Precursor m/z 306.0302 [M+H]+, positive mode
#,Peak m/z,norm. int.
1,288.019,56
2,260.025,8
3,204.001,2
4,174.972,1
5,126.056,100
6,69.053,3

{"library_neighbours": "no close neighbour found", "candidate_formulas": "C16H4FN3O3 (-2.4 ppm), C12H13Cl2NO4 (+2.5 ppm), C9HF2N9O2 (+2.6 ppm), C7H11F3N3O3PS (+6.0 ppm); 67 CHNOPSFCl formulas within 10 ppm", "formula": "C12H13Cl2NO4", "groups": "carboxylic acid, amide, benzene ring, aryl chloride", "smiles": "CC(CNC(=O)COc1ccc(Cl)cc1Cl)C(=O)O", "name": "3-[2-(2,4-dichlorophenoxy)acetamido]-2-methylpropanoic acid", "instrument": "Bruker timsTOF Pro 2", "collision_energy": "20 eV", "ccs": "165.7"}
